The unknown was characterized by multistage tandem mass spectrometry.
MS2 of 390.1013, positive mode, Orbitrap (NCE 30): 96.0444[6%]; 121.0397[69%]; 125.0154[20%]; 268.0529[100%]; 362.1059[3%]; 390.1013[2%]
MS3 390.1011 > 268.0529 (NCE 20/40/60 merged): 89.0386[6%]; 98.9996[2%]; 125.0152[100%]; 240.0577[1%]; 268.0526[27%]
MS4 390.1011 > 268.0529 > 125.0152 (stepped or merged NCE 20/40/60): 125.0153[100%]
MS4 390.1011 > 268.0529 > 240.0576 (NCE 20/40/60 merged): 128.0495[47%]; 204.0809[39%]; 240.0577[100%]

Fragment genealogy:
C22H17ClN3O2+ -(C6H6N2O)-> C16H11ClNO+ -(C9H5NO)-> C7H6Cl+
C22H17ClN3O2+ -(C6H6N2O)-> C16H11ClNO+ -(CO)-> C15H11ClN+
Question: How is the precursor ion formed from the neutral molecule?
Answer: [M+H]+
Question: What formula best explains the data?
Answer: C22H16ClN3O2
Question: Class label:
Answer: Organoheterocyclic compounds > Indoles and derivatives > N-alkylindoles
Question: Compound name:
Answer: Indibulin
Question: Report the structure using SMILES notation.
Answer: O=C(Nc1ccncc1)C(=O)c1cn(Cc2ccc(Cl)cc2)c2ccccc12
